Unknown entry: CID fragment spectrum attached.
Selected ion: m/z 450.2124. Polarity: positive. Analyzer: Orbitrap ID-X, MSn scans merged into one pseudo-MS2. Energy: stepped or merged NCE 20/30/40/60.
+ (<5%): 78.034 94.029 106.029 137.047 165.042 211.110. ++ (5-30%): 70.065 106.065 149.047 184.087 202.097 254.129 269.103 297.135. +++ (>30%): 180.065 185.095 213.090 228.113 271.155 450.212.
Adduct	[M+H]+
Neutral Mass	449.2063
Precursor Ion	C24H28N5O4+
Fragments	271.155 C15H19N4O+, 228.113 C13H14N3O+, 213.090 C12H11N3O+
Formula	C24H27N5O4
Rdbe	14
Groups	methoxy; urea; benzene ring; piperazine
Smiles	COc1ccc(-c2ccc(N3CCN(C(=O)Nc4cc(OC)cc(OC)c4)CC3)nn2)cc1
